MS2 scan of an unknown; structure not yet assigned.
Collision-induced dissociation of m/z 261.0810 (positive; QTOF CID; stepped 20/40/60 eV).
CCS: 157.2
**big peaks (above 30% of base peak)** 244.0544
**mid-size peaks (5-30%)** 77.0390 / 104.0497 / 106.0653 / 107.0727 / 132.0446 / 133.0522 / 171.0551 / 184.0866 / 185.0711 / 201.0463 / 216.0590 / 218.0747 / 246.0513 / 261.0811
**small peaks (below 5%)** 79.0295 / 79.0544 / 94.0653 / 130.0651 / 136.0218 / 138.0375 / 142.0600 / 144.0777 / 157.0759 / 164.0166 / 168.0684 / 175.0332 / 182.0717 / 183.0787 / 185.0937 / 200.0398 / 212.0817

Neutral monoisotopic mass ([M+H]+): 261.0810 - 1.0073 = 260.0737 Da
30 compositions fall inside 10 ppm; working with C12H12N4OS (+2.1 ppm; RDBE 9).
Observed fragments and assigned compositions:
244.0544 C12H10N3OS+, loss of ammonia (H3N)
201.0463 C11H9N2S+, loss of CH4N2O
107.0727 C7H9N+, loss of C5H4N3OS
106.0653 C7H8N+, loss of C5H5N3OS
104.0497 C7H6N+, loss of C5H7N3OS
Observed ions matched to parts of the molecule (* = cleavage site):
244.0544 *C(=O)Nc1ccc(Sc2ncccn2)cc1C
201.0463 *c1ccc(Sc2ncccn2)cc1C
107.0727 *Nc1ccc(*)cc1C
106.0653 *Nc1ccc(*)cc1C
Match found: C12H12N4OS / NC(=O)Nc1ccc(Sc2ncccn2)cc1C
